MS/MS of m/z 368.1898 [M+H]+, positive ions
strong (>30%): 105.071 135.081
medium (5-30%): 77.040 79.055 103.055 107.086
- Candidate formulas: C19H29NO4S (+2.2 ppm), C16H28ClF2N3O2 (-3.5 ppm), C23H21N5 (+7.7 ppm), C15H31ClN3O3P (+9.2 ppm), C15H25N7O2S (+9.5 ppm); 48 CHNOPSFCl formulas within 10 ppm
- Neutral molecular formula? C19H29NO4S
- What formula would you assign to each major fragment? 135.081 C9H11O+; 107.086 C8H11+; 105.071 C8H9+; 103.055 C8H7+; 79.055 C6H7+
- Key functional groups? amide, sulfone, methoxy, benzene ring
- Proposed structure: COc1ccc(C)cc1CS(=O)(=O)CC(=O)N(C)C1CCCCC1C
- Which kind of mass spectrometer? Bruker timsTOF Pro 2
- Which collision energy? 40 eV
- Collision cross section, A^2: 184.2
